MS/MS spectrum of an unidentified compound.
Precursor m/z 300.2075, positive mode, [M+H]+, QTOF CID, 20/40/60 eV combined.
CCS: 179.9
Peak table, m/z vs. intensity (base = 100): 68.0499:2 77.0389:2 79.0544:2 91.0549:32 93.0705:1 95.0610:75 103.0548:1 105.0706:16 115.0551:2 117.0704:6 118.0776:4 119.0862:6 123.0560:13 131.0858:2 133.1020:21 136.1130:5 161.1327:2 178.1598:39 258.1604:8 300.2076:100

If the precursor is [M+H]+, then M = 300.2075 - 1.0073 = 299.2002 Da.
Even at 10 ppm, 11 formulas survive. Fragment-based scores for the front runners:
C18H25N3O +1.5 ppm, 100%
C15H26FN3O2 -2.3 ppm, 92%
C16H30NO2P -4.0 ppm, 55%
C11H22FN9 +6.7 ppm, 94%
C15H29N3OS -9.7 ppm, 92%
m/z 123.0560 fits C18H25N3O (as C6H7N2O+) and rules out C11H22FN9.
On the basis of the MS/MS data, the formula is C18H25N3O (+1.5 ppm; 8 rings and double bonds).
Candidate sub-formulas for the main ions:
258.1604 C15H20N3O+, loss of propene (C3H6)
178.1598 C12H20N+, loss of C6H6N2O
133.1020 C10H13+, loss of C8H13N3O
123.0560 C6H7N2O+, loss of C12H19N
119.0862 C9H11+, loss of C9H15N3O
117.0704 C9H9+, loss of C9H17N3O
105.0706 C8H9+, loss of C10H17N3O
95.0610 C5H7N2+, loss of C13H19NO
91.0549 C7H7+, loss of C11H19N3O; benzyl/tropylium
Fragment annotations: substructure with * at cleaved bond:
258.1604 *c1ccc(CCCNC(=O)Cc2cnn(C)c2)cc1
178.1598 *NCCCc1ccc(C(C)C)cc1
133.1020 *Cc1ccc(C(C)C)cc1
123.0560 *C(=O)Cc1cnn(C)c1
Annotation: c1c(CC(=O)NCCCc2ccc(C(C)C)cc2)cnn1C, C18H25N3O
